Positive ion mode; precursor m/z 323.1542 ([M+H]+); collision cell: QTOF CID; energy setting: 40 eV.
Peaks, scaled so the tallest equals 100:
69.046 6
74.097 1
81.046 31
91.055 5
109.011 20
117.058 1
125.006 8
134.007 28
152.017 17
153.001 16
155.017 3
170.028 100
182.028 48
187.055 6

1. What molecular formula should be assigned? C15H22N4O2S
2. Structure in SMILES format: S(=O)(=O)(NC(C)(C)C)c1ccccc1CNCc1ncc[nH]1
